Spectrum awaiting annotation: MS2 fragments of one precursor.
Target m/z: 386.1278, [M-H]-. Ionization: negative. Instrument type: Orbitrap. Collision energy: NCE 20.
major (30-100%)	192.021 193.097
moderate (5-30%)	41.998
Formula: C20H22ClN3O3
Smiles: O=C(NC1CC(=O)N(c2ccc(Cl)cc2)C1)N(CCO)Cc1ccccc1
